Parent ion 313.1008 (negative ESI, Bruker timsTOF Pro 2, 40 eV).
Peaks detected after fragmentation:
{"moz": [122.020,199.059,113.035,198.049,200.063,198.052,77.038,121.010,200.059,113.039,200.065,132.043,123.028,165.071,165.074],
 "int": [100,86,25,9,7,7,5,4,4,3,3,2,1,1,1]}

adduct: [M-H]-
formula: C17H18N2O2S
groups: amide; thioether; benzene ring
name: 2-[2-phenyl-2-(phenylsulfanyl)acetamido]propanamide
smiles: c1ccccc1SC(C(=O)NC(C)C(N)=O)c1ccccc1
